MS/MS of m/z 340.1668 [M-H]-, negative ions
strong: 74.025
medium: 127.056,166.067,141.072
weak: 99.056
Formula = C19H23N3O3
Diagnostic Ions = 74.025 = glycinate
Rdbe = 10
Groups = carboxylic acid; amide; tertiary amine; benzene ring; piperazine
Smiles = O=C(O)CNC(=O)CN1CCN(Cc2cccc3ccccc23)CC1
Instrument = Bruker timsTOF Pro 2
Collision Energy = 60 eV
Ccs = 194.6
